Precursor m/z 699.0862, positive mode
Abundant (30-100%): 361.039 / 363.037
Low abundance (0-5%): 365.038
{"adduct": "[2M+Na]+", "neutral_mass": "338.0492", "formula": "C15H15ClN2O3S", "instrument": "Bruker timsTOF Pro 2", "collision_energy": "stepped 20/40/60 eV", "ccs": "247.1"}
